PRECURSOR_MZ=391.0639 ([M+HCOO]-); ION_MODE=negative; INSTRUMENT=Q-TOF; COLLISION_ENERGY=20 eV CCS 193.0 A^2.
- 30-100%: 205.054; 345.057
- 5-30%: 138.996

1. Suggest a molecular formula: C16H15ClN4OS
2. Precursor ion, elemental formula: C17H16ClN4O3S-
3. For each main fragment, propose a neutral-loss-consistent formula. 345.057 C16H14ClN4OS-; 205.054 C11H10ClN2-; 138.996 C5H3N2OS-
4. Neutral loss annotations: CH2O2 (formic acid from the adduct) to 345.057
5. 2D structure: O=C(NCc1cscn1)N1CCn2c(cc3c(Cl)cccc32)C1
